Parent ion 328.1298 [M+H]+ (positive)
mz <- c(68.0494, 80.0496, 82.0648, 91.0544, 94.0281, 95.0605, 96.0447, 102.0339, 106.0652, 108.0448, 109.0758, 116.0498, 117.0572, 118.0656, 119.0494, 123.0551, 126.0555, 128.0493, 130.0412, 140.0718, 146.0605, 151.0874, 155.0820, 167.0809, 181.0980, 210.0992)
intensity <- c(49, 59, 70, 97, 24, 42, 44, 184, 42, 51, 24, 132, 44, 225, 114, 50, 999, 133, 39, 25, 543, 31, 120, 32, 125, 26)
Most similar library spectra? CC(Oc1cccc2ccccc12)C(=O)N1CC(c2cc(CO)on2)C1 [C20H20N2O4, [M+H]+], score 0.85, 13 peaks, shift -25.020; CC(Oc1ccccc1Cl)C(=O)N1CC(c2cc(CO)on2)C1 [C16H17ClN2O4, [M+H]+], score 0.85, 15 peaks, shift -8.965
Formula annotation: C17H17N3O4
What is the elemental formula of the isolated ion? C17H18N3O4+
Index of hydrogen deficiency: 11
Identify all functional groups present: amide, alcohol, nitrile, benzene ring
Putative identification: 4-[(1-{3-[5-(hydroxymethyl)-1,2-oxazol-3-yl]azetidin-1-yl}-1-oxopropan-2-yl)oxy]benzonitrile
Annotated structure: CC(Oc1ccc(C#N)cc1)C(=O)N1CC(c2cc(CO)on2)C1
Instrument: Bruker timsTOF Pro 2
Collision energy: 40 eV
Collision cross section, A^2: 182.9
